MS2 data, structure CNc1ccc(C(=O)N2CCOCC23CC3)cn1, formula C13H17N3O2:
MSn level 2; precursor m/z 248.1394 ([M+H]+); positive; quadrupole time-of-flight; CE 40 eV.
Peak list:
78.0340 16 = C5H4N+
80.0496 52 = C5H6N+
94.0653 18 = C6H8N+
98.0602 28 = C5H8NO+
106.0287 17 = C6H4NO+
107.0604 61 = C6H7N2+
108.0685 83 = C6H8N2+
135.0556 99 = C7H7N2O+
137.0714 100 = C7H9N2O+
146.0606 15
148.0633 15 = C8H8N2O+
151.0869 17 = C8H11N2O+
159.0920 16 = C10H11N2+
162.0666 57 = C8H8N3O+
163.0873 33 = C9H11N2O+
164.0821 40 = C8H10N3O+
179.1178 15
220.1079 15 = C11H14N3O2+
248.1405 19 = C13H18N3O2+
CCS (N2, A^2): 161.2
